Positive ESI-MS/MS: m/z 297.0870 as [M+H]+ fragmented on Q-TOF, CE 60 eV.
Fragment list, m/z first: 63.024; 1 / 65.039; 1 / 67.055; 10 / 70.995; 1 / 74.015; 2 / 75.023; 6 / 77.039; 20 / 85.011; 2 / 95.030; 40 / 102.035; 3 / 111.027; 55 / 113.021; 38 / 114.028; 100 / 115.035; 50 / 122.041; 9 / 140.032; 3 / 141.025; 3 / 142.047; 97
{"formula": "C14H14F2N2OS", "fragments": "142.047 C7H6F2N+; 115.035 C6H5F2+; 114.028 C6H4F2+; 113.021 C6H3F2+; 77.039 C6H5+", "diagnostic_ions": "77.039 = phenyl", "smiles": "O=C(CNc1cc(F)cc(F)c1)NCCc1cccs1", "name": "2-[(3,5-difluorophenyl)amino]-N-[2-(thiophen-2-yl)ethyl]acetamide"}
